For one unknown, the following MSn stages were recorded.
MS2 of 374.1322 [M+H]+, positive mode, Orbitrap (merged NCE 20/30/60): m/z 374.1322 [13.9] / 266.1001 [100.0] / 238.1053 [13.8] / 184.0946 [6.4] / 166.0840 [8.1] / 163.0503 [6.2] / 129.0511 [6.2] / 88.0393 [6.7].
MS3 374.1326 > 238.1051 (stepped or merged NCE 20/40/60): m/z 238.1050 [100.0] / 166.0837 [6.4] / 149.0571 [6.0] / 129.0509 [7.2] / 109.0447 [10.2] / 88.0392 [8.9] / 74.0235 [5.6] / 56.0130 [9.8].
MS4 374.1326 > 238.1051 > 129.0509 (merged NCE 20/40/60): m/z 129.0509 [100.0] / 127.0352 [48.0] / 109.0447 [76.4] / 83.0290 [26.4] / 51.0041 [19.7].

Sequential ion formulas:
C16H19F3N3O4+ -(C6H4N2O2)-> C10H15F3NO2+ -(C3H8FNO2)-> C7H7F2+
formula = C16H18F3N3O4
smiles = O=C(CCc1nc(-c2ccoc2)no1)N1CCCC(O)(C(F)(F)F)CC1
